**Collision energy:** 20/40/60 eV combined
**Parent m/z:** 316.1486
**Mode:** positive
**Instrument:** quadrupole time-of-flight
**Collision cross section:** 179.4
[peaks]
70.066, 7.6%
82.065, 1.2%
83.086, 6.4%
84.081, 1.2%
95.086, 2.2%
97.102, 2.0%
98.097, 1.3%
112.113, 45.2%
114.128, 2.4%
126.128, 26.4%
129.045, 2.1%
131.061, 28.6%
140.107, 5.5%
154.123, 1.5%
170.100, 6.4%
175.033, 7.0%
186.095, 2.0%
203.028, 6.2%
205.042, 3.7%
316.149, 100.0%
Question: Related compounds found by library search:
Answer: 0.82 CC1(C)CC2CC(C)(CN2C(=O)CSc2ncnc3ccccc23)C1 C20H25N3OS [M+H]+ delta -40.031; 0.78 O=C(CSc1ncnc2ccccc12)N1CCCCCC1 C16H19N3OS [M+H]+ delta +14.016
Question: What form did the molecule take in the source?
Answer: [M+H]+
Question: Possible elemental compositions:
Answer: C17H21N3OS (+2.5 ppm), C16H26ClNOS (-3.3 ppm), C14H17N7O2 (-9.7 ppm); 35 CHNOPSFCl formulas within 10 ppm
Question: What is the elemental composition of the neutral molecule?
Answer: C17H21N3OS
Question: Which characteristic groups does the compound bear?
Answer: amide; thioether; benzene ring; piperidine; pyrimidine
Question: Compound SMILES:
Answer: CC1CC(C)CN(C(=O)CSc2ncnc3ccccc23)C1
